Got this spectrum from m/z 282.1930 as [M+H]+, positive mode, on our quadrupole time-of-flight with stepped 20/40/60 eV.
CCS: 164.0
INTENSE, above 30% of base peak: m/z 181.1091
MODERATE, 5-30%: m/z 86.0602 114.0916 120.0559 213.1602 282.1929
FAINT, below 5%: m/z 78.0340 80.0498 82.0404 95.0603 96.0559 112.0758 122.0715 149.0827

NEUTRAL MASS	281.1852
PRECURSOR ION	C13H24N5O2+
FRAGMENTS	213.1602 C11H21N2O2+, 181.1091 C8H13N4O+, 86.0602 C4H8NO+
FORMULA	C13H23N5O2
RDBE	5
GROUPS	amide; methoxy; tertiary amine; pyrrolidine
SMILES	CCN(C)C(=O)CCN1CC(OC)CC1c1ncn[nH]1
